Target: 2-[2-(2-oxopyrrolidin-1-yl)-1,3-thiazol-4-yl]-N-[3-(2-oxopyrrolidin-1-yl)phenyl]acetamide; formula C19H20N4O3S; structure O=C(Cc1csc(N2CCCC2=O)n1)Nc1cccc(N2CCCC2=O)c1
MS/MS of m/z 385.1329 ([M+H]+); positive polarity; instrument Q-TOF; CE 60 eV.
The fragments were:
(69.034,8) <C4H5O+>, (70.995,9), (92.050,13) <C6H6N+>, (93.057,5) <C6H7N+>, (108.069,16) <C6H8N2+>, (109.076,19), (119.061,13) <C7H7N2+>, (120.068,30) <C7H8N2+>, (121.076,27) <C7H9N2+>, (136.022,6) <C7H6NS+>, (137.071,26), (148.064,12) <C8H8N2O+>, (153.049,89) <C7H9N2S+>, (155.044,8), (159.092,16) <C10H11N2+>, (160.076,7) <C10H10NO+>, (177.103,74) <C10H13N2O+>, (181.044,100) <C8H9N2OS+>, (183.039,6), (209.039,14)
CCS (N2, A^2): 190.5
